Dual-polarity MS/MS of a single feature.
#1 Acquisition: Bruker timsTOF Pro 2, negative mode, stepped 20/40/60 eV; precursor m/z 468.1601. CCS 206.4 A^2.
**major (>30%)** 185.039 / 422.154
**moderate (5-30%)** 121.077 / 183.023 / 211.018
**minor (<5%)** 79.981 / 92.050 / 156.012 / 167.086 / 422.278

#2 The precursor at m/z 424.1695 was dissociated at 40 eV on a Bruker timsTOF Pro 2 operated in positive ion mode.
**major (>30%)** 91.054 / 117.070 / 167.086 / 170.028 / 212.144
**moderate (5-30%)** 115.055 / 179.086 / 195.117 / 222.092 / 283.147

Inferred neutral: 423.1619 from 468.1601 as [M+HCOO]-; 423.1622 from 424.1695 as [M+H]+
Suggest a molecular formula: C23H25N3O3S
Write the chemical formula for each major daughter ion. from the [M+H]+ precursor, 212.144 C15H18N+; 170.028 C7H8NO2S+; 167.086 C13H11+; 117.070 C9H9+; 91.054 C7H7+
Give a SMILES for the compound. c1cc(CNC(=O)NCCC(c2ccccc2)c2ccccc2)cc(S(N)(=O)=O)c1
Which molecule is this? 1-(3,3-diphenylpropyl)-3-[(3-sulfamoylphenyl)methyl]urea
